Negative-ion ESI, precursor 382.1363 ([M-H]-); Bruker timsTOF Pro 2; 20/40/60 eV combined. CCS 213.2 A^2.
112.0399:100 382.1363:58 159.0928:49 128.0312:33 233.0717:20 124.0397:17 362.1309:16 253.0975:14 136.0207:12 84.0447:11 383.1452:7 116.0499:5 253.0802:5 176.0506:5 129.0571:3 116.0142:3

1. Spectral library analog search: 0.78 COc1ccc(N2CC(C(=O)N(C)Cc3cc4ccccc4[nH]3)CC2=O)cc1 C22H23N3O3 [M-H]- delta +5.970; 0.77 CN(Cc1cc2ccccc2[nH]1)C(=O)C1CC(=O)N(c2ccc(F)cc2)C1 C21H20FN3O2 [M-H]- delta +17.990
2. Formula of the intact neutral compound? C21H19F2N3O2
3. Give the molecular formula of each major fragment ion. 362.1309 C21H17FN3O2-, 159.0928 C10H11N2-, 128.0312 C6H4F2N-, 124.0397 C6H6NO2-, 112.0399 C5H6NO2-
4. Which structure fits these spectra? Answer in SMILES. CN(Cc1cc2ccccc2[nH]1)C(=O)C1CC(=O)N(c2c(F)cccc2F)C1
